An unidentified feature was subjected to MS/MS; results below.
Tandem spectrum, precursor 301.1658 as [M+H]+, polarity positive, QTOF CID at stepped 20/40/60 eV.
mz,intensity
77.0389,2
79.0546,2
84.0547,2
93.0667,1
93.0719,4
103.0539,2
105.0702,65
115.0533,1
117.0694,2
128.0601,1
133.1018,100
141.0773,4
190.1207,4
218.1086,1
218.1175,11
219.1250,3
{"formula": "C16H20N4O2", "smiles": "Cc1ccc(C(C)(C)C(=O)NCC(=O)Nc2cn[nH]c2)cc1"}
